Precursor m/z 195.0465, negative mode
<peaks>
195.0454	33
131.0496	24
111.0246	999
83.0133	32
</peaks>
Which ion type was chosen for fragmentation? [M-H]-. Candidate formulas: C10H9FO3 (+1.0 ppm), C8H11F3S (+2.1 ppm), C6H8N6S (+3.4 ppm), C7H10F2O4 (-4.8 ppm); 5 CHNOPSFCl formulas within 5 ppm. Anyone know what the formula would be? C10H9FO3. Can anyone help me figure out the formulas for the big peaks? 111.0246 C6H4FO-, 83.0133 C4H3O2-. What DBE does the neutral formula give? 6. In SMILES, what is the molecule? O=C(O)C1(Oc2ccccc2F)CC1. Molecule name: 1-(2-Fluorophenoxy)cyclopropanecarboxylic acid. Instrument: Orbitrap ID-X. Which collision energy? 20% (normalized).
